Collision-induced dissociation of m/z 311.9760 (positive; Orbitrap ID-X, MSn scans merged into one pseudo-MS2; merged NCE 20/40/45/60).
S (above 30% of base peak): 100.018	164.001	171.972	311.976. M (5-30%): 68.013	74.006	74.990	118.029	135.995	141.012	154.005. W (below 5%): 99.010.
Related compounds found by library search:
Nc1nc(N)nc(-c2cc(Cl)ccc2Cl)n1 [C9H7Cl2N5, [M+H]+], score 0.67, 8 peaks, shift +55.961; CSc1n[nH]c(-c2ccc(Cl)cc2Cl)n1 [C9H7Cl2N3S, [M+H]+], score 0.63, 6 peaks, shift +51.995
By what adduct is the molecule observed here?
[M+H]+
Best-fit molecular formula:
C12H7Cl2N3OS
Deduce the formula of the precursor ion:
C12H8Cl2N3OS+
Connectivity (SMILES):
CSc1nc(-c2ccc(Cl)cc2Cl)[nH]c(=O)c1C#N
Proper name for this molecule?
2-(2,4-dichlorophenyl)-4-hydroxy-6-(methylsulfanyl)-5-pyrimidinecarbonitrile
